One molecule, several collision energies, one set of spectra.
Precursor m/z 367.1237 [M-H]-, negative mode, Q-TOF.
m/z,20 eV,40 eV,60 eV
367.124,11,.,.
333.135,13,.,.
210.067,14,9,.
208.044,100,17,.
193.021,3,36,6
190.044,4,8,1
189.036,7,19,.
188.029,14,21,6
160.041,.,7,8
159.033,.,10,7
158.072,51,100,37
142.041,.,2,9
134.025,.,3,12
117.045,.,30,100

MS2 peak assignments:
208.044 C10H10NO2S-, 188.029 C9H6N3S-, 158.072 C9H8N3-, 134.025 C7H4NO2-
Empirical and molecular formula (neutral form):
C19H20N4O2S
Proposed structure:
COc1ccc(NC(=O)C(C)SCc2nc(N)c3ccccc3n2)cc1
